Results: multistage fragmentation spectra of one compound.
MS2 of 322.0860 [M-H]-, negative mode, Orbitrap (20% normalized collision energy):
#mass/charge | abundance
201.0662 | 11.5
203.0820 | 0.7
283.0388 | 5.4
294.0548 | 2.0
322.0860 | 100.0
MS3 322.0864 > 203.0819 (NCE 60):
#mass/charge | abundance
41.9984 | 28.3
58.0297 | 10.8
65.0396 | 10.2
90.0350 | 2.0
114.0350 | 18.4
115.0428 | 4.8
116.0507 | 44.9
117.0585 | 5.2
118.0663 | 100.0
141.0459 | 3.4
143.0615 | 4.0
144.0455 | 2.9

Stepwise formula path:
C14H16N3O4S- -(C3H5NO2S)-> C11H11N2O2-
formula	C14H17N3O4S
smiles	O=C1CC(c2ccc(NS(=O)(=O)N3CCC3)cc2)CC(=O)N1
